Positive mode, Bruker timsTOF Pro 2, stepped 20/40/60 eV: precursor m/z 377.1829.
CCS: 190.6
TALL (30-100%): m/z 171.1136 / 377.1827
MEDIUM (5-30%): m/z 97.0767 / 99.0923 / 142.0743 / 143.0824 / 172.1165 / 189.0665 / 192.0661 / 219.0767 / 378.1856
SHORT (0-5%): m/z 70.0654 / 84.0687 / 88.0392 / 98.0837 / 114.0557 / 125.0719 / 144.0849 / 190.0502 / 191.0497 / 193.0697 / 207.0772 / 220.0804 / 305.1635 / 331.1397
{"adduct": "[M+H]+", "formula": "C18H24N4O5", "smiles": "CCOC(=O)N1CCN(Cc2nc3cc(OC)c(OC)cc3c(=O)[nH]2)CC1"}
